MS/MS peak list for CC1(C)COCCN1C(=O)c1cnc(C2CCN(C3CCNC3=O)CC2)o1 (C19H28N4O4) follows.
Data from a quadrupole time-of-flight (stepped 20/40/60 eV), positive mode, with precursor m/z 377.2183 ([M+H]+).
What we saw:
377.2200  100 = C19H29N4O4+, 320.1978  49 = C17H26N3O3+, 248.1402  31 = C13H18N3O2+, 305.1618  21 = C15H21N4O3+, 260.1406  10 = C14H18N3O2+, 122.0963  5 = C8H12N+, 191.0826  5 = C10H11N2O2+, 110.0968  4 = C7H12N+, 234.1246  4 = C12H16N3O2+, 332.1981  3 = C18H26N3O3+, 205.0978  3 = C11H13N2O2+, 165.1016  2 = C9H13N2O+
CCS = 197.7
